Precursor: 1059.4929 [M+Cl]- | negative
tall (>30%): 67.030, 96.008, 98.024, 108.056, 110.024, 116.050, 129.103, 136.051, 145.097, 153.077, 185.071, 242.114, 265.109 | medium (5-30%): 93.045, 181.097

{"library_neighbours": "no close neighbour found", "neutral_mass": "1024.5243", "formula": "C50H68N14O10", "fragments": "67.030 C3H3N2-", "class": "Amino acids, peptides, and analogues", "name": "Bremelanotide", "smiles": "CCCCC(NC(C)=O)C(=O)NC1CC(=O)NCCCCC(C(=O)O)NC(=O)C(Cc2c[nH]c3ccccc23)NC(=O)C(CCCN=C(N)N)NC(=O)C(Cc2ccccc2)NC(=O)C(Cc2cnc[nH]2)NC1=O", "instrument": "Orbitrap ID-X", "collision_energy": "NCE 15/20/60 merged"}
